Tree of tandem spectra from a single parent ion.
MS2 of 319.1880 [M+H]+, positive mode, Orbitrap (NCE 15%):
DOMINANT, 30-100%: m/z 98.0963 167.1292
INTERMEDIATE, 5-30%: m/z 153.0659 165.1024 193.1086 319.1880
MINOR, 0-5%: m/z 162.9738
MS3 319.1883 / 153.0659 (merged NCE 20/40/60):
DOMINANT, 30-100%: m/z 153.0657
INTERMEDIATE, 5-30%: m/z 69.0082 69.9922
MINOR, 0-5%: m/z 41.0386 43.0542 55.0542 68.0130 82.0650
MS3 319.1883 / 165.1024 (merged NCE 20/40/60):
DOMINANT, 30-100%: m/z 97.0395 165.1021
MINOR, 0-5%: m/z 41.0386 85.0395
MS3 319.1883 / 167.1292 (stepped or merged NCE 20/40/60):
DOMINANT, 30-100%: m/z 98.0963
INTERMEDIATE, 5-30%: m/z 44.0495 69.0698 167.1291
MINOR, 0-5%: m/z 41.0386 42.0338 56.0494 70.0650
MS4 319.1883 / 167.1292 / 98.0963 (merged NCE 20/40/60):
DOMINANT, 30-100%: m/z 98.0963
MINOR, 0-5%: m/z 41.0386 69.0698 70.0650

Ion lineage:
C15H23N6O2+, minus C8H14N4 gives C7H9N2O2+
C15H23N6O2+, minus C7H8N2O2 gives C8H15N4+, minus C2H3N3 gives C6H12N+
Formula	C15H22N6O2
Smiles	C1CN(C(=O)Nc2cc(C(C)C)on2)CCC1Cn1ccnn1
